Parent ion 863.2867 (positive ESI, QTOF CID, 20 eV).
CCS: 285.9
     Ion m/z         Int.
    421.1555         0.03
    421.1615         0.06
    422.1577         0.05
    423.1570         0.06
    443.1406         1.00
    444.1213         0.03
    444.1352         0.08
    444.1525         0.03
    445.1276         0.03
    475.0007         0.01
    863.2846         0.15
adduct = [2M+Na]+
formula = C24H24N2O3S
